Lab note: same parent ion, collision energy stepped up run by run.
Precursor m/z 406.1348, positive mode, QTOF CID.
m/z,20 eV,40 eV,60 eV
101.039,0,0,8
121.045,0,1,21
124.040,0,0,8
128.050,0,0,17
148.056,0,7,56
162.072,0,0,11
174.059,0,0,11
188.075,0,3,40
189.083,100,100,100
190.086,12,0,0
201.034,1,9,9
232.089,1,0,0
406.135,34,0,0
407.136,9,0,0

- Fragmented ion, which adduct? [M+H]+
- Annotated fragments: 189.083 C11H10FN2+
- Top-ranked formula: C18H20FN5O3S
- Proposed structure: CNS(=O)(=O)c1cc(C(=O)NC(c2cccc(F)c2)c2nccn2C)n(C)c1
